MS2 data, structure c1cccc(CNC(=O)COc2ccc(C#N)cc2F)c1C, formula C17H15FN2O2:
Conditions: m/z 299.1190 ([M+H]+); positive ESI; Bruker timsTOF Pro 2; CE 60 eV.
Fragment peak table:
mz:
150.036 148.030 122.039 120.024 105.070 103.054 102.034 100.019 95.029 79.055 77.039
Abundance:
0.03 0.02 0.03 0.08 1.00 0.35 0.05 0.09 0.07 0.41 0.53
CCS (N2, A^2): 172.8
